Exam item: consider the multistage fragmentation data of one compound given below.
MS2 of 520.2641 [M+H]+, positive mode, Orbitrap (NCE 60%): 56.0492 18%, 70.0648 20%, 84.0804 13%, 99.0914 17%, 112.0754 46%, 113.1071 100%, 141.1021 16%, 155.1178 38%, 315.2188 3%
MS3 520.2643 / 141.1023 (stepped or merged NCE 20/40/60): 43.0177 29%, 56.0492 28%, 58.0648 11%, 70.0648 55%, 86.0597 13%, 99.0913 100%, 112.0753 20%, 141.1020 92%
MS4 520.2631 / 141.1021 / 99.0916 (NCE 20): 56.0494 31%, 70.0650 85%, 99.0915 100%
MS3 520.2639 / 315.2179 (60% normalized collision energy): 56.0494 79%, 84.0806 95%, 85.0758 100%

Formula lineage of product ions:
C25H33F3N7O2+, minus C18H20F3N5O gives C7H13N2O+, minus C2H2O gives C5H11N2+
C25H33F3N7O2+, minus C7H6F3N3O gives C18H27N4O+
Which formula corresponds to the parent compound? C25H32F3N7O2. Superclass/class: Organoheterocyclic compounds > Piperidines > Phenylpiperidines. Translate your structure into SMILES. CC(=O)N1CCN(CCOc2ccc(C3CCN(C4=Nn5c(nnc5C(F)(F)F)CC4)CC3)cc2)CC1.
